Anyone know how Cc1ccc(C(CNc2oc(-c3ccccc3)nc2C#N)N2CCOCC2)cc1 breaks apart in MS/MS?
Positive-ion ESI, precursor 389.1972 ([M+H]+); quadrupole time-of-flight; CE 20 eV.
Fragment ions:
    88.076 → 0.27 [C4H10NO+]
    144.082 → 0.11 [C10H10N+]
    156.082 → 0.10 [C11H10N+]
    171.092 → 0.20 [C11H11N2+]
    199.087 → 1.00
    302.130 → 0.26 [C19H16N3O+]
    389.199 → 0.36 [C23H25N4O2+]
